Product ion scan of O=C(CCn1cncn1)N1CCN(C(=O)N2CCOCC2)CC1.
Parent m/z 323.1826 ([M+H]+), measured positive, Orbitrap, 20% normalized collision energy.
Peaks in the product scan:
**MAJOR [above 30% of base peak]** 114.055	124.050	254.150	323.182
**MODERATE [5-30%]** 236.114
**MINOR [below 5%]** 70.029	305.172
